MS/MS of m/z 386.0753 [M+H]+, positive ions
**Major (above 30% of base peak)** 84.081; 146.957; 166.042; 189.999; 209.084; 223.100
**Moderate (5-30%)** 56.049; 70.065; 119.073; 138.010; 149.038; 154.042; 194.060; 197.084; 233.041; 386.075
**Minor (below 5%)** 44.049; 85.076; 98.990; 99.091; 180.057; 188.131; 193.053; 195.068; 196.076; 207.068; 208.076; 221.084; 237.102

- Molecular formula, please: C16H20ClN3O2S2
- SMILES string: O=S(=O)(NCCN1CCN(c2ccc(Cl)cc2)CC1)c1cccs1
- Instrument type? Orbitrap ID-X
- Collision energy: 45% (normalized)
